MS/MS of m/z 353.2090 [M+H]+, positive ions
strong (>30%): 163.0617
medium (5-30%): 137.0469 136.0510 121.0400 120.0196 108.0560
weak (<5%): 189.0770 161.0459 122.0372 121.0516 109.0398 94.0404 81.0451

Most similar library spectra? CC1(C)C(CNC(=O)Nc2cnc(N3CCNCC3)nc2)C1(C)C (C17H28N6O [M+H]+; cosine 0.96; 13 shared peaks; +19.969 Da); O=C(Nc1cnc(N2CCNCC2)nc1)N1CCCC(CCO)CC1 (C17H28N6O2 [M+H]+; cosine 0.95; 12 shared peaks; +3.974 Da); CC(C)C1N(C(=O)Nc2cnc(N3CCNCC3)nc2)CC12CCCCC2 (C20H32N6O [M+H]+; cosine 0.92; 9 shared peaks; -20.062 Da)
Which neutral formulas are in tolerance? C19H24N6O (+1.6 ppm), C15H32N2O5S (-4.2 ppm), C14H24F4N6 (+5.3 ppm); 37 CHNOPSFCl formulas within 10 ppm
What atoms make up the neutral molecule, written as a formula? C19H24N6O
Report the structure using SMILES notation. n1cc(NC(=O)N2CCc3cccc(C)c3C2)cnc1N1CCNCC1
Known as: 8-methyl-N-[2-(piperazin-1-yl)pyrimidin-5-yl]-1,2,3,4-tetrahydroisoquinoline-2-carboxamide
Which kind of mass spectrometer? Bruker timsTOF Pro 2
Which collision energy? 60 eV
CCS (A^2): 197.9
